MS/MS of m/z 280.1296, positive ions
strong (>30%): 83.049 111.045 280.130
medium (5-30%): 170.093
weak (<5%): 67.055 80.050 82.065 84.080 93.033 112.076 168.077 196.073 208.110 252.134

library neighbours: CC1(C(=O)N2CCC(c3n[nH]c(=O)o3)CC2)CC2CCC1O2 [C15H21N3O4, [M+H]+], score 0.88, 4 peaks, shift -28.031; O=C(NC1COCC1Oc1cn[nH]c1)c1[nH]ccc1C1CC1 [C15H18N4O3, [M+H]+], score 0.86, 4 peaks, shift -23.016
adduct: [M+H]+
candidate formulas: C13H17N3O4 (+1.5 ppm), C10H18FN3O5 (-2.6 ppm), C8H18ClN7O2 (+4.6 ppm), C12H22ClNO4 (-5.1 ppm); 17 CHNOPSFCl formulas within 10 ppm
formula: C13H17N3O4
groups: amide, piperidine
smiles: C1OC2(C(=O)N3CCC(c4n[nH]c(=O)o4)CC3)CC1C2
instrument: Bruker timsTOF Pro 2
collision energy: stepped 20/40/60 eV
ccs: 163.4
